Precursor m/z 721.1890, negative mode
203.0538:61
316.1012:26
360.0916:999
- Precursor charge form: [2M-H]-
- Molecular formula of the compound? C18H19NO5S
- For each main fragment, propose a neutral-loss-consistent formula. 360.0916 C18H18NO5S-, 203.0538 C12H11OS-
- Identify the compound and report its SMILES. COc1ccc(-c2cc(C(=O)N3CCOC(C(=O)O)C3)sc2C)cc1
- MS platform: Bruker timsTOF Pro 2
- Which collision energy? stepped 20/40/60 eV
- CCS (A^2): 251.2
